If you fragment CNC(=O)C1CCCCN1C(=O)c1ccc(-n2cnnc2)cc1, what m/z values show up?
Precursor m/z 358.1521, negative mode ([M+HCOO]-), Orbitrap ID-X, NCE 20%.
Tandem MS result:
- 312.146=9 C16H18N5O2-
- 167.082=94 C8H11N2O2-
- 117.045=20
- 44.998=100
